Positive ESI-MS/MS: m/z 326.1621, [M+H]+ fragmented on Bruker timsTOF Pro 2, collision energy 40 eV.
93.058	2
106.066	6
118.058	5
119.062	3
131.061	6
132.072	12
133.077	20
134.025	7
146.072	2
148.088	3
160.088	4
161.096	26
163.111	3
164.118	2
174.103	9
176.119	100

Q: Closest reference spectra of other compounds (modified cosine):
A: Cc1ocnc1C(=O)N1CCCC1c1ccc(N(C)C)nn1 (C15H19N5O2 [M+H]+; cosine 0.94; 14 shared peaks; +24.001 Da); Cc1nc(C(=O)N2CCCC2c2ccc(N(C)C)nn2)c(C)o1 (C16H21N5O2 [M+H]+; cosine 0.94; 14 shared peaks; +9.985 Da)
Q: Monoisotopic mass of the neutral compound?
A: 325.1539
Q: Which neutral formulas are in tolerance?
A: C16H24ClN3O2 (-2.7 ppm), C17H19N5O2 (+2.9 ppm), C13H25ClFN3O3 (-6.2 ppm), C16H23NO6 (+7.0 ppm), C22H19N3 (-9.5 ppm); 30 CHNOPSFCl formulas within 10 ppm
Q: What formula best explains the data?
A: C17H19N5O2
Q: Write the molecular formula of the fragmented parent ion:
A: C17H20N5O2+
Q: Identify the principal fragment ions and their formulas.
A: 176.119 C10H14N3+, 174.103 C10H12N3+, 133.077 C8H9N2+
Q: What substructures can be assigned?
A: amide; nitrile; pyrrolidine; furan
Q: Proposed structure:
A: N1(C(=O)c2cc(C#N)oc2C)CCCC1c1ccc(N(C)C)nn1
